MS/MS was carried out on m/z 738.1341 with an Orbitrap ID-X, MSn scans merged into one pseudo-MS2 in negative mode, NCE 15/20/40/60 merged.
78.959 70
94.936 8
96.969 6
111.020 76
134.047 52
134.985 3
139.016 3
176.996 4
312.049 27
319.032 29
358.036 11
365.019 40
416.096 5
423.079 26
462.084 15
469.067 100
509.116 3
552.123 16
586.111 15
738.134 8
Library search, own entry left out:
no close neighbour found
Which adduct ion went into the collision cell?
[M+Cl]-
MolecularFormula:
C25H34N7O13PS
Main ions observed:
134.047 C5H4N5-; 111.020 C4H3N2O2-; 96.969 H2O4P-; 78.959 O3P-
Proposed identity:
Inarigivir soproxil
Any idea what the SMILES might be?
COC1C(OP(=O)(OCC2OC(n3cnc4c(N)ncnc43)CC2O)SCOC(=O)OC(C)C)C(CO)OC1n1ccc(=O)[nH]c1=O
